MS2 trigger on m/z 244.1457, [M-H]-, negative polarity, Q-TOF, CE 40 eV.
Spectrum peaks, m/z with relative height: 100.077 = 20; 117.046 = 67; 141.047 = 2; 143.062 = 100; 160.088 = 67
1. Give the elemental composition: C14H19N3O
2. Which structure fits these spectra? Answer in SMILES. CCCCC(=O)NC(C)c1nc2ccccc2[nH]1
